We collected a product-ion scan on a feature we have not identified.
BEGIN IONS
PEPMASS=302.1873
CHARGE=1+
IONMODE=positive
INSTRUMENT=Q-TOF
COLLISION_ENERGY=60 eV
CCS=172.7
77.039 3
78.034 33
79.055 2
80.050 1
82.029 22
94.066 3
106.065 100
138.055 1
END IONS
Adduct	[M+H]+
Formula	C17H23N3O2
Groups	amide; pyridine
Smiles	CCCN(CCc1ccccn1)C(=O)c1c(C)noc1CC
